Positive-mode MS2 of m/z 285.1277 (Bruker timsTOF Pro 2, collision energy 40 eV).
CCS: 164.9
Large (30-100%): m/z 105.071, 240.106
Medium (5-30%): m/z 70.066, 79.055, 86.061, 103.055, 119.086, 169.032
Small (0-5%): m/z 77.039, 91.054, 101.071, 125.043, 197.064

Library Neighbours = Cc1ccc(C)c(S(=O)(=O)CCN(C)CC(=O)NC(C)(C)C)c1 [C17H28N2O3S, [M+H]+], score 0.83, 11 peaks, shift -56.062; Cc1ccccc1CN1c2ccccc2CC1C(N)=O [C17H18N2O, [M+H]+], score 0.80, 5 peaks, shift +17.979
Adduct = [M+H]+
Formula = C13H20N2O3S
Rdbe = 5
Smiles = C(CS(=O)(=O)c1cc(C)ccc1C)N(C)CC(N)=O
